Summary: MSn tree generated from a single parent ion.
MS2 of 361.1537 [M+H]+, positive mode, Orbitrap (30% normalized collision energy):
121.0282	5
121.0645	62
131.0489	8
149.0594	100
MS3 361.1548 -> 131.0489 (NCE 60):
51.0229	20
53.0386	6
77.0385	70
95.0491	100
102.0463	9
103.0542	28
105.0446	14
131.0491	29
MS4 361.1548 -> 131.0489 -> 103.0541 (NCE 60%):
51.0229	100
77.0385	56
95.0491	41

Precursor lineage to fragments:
C22H21N2O3+ -(C13H14N2O2)-> C9H7O+ -(CO)-> C8H7+
1. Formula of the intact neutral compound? C22H20N2O3
2. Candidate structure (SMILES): c1(NC(=O)c2ccccc2OCC)cccc(NC(=O)c2ccccc2)c1
